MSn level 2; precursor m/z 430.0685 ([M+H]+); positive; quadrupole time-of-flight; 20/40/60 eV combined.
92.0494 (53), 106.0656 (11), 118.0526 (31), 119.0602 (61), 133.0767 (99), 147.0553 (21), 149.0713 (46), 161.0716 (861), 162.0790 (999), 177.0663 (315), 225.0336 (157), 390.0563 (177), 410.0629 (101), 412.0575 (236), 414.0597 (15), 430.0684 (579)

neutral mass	429.0606
candidate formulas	C17H14F3N3O5S (+1.4 ppm), C15H17ClN5O6P (+1.7 ppm), C14H21ClNO10P (+4.8 ppm), C18H13F2N7S2 (-6.9 ppm), C11H12F5N9S2 (+8.2 ppm); 277 CHNOPSFCl formulas within 10 ppm
formula	C17H14F3N3O5S
fragments	412.0575 C17H13F3N3O4S+; 390.0563 C17H13FN3O5S+; 162.0790 C9H10N2O+
neutral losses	H2O (water) to 412.0575
smiles	OC(=O)c1ccc(NS(=O)(=O)c2ccc3c(c2)n(C)c(=O)n3C)cc1C(F)(F)F
